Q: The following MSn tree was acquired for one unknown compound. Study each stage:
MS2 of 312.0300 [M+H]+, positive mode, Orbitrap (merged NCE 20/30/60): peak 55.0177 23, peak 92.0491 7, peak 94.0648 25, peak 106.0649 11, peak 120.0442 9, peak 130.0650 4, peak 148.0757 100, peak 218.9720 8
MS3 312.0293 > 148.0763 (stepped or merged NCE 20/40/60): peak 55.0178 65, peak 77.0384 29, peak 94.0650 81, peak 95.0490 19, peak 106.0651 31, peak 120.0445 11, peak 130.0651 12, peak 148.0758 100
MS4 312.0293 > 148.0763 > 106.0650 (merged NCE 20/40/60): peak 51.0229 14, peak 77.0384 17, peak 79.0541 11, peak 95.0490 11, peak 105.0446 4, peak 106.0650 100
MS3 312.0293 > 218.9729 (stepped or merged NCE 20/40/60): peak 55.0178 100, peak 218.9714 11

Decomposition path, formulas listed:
C12H14N3OS3+ -(C3H4N2S3)-> C9H10NO+ -(C2H2O)-> C7H8N+
C12H14N3OS3+ -(C6H7N)-> C6H7N2OS3+
Formula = C12H13N3OS3
Name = 3-{[3-(methylsulfanyl)-1,2,4-thiadiazol-5-yl]sulfanyl}-N-phenylpropanamide
Smiles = CSc1nsc(SCCC(=O)Nc2ccccc2)n1
